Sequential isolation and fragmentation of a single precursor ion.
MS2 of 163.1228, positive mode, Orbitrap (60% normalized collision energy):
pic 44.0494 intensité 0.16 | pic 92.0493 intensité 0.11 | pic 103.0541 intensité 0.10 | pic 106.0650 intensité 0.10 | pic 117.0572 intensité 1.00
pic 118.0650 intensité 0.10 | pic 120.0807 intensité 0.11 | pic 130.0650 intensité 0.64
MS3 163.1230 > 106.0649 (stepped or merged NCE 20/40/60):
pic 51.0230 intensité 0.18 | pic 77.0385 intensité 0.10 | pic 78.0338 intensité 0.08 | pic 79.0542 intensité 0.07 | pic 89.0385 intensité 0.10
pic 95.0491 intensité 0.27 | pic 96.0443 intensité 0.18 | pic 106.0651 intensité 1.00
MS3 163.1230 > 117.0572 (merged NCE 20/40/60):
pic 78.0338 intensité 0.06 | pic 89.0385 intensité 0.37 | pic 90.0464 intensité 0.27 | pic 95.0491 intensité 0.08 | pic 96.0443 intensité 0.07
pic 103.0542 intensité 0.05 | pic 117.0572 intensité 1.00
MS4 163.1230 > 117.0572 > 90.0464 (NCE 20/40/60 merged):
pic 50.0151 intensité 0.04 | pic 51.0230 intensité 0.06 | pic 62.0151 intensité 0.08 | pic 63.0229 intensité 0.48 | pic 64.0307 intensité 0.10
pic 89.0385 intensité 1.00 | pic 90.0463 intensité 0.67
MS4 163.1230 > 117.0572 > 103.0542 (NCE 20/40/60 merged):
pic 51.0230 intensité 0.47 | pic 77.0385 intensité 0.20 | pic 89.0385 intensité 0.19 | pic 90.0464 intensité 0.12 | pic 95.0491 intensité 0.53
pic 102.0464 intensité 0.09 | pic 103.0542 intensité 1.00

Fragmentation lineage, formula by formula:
C10H15N2+ -(C3H7N)-> C7H8N+
C10H15N2+ -(C2H8N)-> C8H7N+ -(CHN)-> C7H6+
C10H15N2+ -(C2H8N)-> C8H7N+ -(N)-> C8H7+
adduct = [M+H]+
formula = C10H14N2
smiles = CNCCC=Cc1cccnc1
name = Metanicotine
